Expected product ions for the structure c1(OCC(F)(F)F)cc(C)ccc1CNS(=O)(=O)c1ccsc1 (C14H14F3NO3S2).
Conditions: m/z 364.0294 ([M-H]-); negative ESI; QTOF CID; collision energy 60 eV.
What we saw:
176.051 (4), 161.970 (16), 156.046 (5), 146.958 (13), 134.062 (4), 132.045 (12), 131.038 (4), 107.051 (7), 101.040 (12), 82.996 (100), 80.980 (6), 77.966 (4)
Collision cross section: 174.5
